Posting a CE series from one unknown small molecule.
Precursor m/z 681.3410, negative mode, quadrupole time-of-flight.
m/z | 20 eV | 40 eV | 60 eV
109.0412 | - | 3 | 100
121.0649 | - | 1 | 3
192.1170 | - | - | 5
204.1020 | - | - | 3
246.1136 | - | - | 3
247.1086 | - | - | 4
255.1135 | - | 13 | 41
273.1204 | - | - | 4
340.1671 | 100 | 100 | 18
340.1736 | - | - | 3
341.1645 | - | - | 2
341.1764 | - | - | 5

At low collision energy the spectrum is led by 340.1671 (C19H22N3O3-); at high energy, 109.0412 (C5H5N2O-) takes over.
ADDUCT: [2M-H]-
FORMULA: C19H23N3O3
SMILES: Cc1ccc(CC(=O)N2CCCC(c3noc(C4CC4)n3)C2)cc1O
